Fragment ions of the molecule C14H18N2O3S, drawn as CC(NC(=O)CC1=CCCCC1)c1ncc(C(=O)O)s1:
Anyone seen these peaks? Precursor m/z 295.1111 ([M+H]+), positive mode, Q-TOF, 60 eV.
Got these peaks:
• 95.086 / 100
• 112.022 / 71
• 67.054 / 64
• 156.011 / 40
• 93.070 / 27
• 129.996 / 24
• 86.006 / 18
• 77.039 / 15
• 79.054 / 15
• 91.055 / 11
• 70.995 / 9
• 81.070 / 9
Collision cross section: 169.9
